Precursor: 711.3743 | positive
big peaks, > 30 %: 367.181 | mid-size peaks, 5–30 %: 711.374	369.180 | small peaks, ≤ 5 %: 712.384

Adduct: [2M+Na]+
Formula: C20H28N2OS
Instrument: Bruker timsTOF Pro 2
Collision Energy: 20 eV
Ccs: 274.9
